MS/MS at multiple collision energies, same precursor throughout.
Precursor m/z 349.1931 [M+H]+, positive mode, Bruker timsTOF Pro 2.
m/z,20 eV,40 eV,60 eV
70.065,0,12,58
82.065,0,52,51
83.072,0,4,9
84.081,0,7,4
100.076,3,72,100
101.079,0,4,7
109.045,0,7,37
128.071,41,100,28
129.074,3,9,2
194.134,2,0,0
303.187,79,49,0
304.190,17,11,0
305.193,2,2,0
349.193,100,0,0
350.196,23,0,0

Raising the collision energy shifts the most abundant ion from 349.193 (C19H26FN2O3+) to 100.076 (C5H10NO+).
{"fragments": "303.187 C18H24FN2O+; 128.071 C6H10NO2+; 109.045 C7H6F+; 100.076 C5H10NO+; 82.065 C5H8N+; 70.065 C4H8N+", "formula": "C19H25FN2O3", "smiles": "O=C(CN1CCCC1C(=O)O)NCC1(c2ccc(F)cc2)CCCC1"}
